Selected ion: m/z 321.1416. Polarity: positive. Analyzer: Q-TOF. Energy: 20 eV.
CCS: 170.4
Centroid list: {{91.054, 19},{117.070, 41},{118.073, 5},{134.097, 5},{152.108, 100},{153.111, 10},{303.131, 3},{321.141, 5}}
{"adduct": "[M+H]+", "neutral_mass": "320.1336", "formula": "C17H18F2N2O2", "precursor_ion": "C17H19F2N2O2+", "fragments": "134.097 C9H12N+, 117.070 C9H9+, 91.054 C7H7+", "smiles": "c1(F)ccc(F)c(CNC(=O)NC(CO)Cc2ccccc2)c1", "name": "1-[(2,5-difluorophenyl)methyl]-3-[(2S)-1-hydroxy-3-phenylpropan-2-yl]urea"}
